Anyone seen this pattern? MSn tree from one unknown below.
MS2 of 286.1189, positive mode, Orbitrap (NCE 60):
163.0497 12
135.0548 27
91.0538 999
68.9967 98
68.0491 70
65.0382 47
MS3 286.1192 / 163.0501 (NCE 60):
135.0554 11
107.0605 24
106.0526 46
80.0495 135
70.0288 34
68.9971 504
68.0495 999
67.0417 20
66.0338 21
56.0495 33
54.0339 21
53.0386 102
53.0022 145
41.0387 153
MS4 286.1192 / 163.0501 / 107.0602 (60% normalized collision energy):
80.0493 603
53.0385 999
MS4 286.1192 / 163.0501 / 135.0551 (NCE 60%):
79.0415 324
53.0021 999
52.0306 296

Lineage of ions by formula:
C15H16N3O3+, minus C7H9NO gives C8H7N2O2+, minus C2O2 gives C6H7N2+
C15H16N3O3+, minus C7H9NO gives C8H7N2O2+, minus CO gives C7H7N2O+
{"adduct": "[M+H]+", "formula": "C15H15N3O3", "smiles": "O=C(NOCc1ccccc1)c1cnc(C2CC2)[nH]c1=O"}
